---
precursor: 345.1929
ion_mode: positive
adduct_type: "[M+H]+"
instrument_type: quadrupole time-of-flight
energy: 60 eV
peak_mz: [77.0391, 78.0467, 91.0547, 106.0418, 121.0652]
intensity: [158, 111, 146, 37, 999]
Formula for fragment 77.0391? C6H5+. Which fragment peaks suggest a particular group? 121.0652 = methoxybenzyl, 91.0547 = benzyl/tropylium, 77.0391 = phenyl. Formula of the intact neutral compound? C18H24N4O3. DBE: 9. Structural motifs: alcohol; methoxy; urea; benzene ring; pyrrolidine; pyrazole. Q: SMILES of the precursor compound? COc1ccc(Cn2ccc(NC(=O)N3CC(O)C(C)(C)C3)n2)cc1.
